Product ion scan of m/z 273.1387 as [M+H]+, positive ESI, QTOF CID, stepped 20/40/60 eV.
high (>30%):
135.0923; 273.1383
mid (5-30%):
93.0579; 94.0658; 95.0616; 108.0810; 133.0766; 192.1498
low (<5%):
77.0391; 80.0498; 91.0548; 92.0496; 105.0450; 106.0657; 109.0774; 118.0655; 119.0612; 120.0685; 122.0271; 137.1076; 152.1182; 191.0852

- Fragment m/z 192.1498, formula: C11H18N3+
- Assign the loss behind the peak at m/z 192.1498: H3NO2S
- Best-fit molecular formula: C11H20N4O2S
- Rings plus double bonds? 4
- Functional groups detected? tertiary amine, sulfonamide, pyrrolidine, pyrazole
- Resolved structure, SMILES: Cn1cc(C2CCCN2CCCS(N)(=O)=O)cn1
